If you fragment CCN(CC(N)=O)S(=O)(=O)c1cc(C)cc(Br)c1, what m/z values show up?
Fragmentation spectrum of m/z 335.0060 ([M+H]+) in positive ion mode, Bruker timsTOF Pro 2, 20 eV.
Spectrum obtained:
289.985 100 C10H13BrNO2S+
232.927 17 C7H6BrO2S+
168.966 12 C7H6Br+
290.994 11 C10H14BrNO2S+
85.076 4 C4H9N2+
291.989 3 C9H13BrN2O2S+
CCS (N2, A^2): 164.4
